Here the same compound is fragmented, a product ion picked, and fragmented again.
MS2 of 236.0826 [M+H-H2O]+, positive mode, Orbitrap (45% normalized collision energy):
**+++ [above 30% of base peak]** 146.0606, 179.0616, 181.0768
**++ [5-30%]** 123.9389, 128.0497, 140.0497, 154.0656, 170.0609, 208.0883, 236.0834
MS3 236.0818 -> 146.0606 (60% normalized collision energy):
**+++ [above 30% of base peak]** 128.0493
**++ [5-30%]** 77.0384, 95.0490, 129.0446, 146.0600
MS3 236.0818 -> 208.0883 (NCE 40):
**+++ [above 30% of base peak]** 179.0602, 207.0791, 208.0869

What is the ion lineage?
C14H10N3O+ -(CO)-> C13H10N3+
formula	C14H11N3O2
smiles	Cn1nc(C(=O)O)c2c(-c3ccccc3)ccnc21
name	1-methyl-4-phenyl-1H-pyrazolo[3,4-b]pyridine-3-carboxylic acid
